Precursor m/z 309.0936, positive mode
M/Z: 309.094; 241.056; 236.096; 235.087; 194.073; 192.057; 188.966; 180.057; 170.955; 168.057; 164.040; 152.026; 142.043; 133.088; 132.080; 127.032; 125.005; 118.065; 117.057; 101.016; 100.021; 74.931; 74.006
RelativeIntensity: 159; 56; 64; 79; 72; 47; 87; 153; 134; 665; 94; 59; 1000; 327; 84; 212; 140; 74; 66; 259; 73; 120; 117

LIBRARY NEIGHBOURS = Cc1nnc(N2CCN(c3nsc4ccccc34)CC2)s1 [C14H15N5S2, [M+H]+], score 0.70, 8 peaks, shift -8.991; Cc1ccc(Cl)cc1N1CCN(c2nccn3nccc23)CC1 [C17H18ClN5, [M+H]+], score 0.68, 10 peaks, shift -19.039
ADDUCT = [M+H]+
FORMULA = C14H17ClN4S
FRAGMENTS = 168.057 C9H11ClN+; 142.043 C5H8N3S+; 133.088 C9H11N+
GROUPS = aniline nitrogen, benzene ring, piperazine, aryl chloride
SMILES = Cc1nsc(N2CCN(c3cc(Cl)ccc3C)CC2)n1
INSTRUMENT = Orbitrap ID-X
COLLISION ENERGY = NCE 45
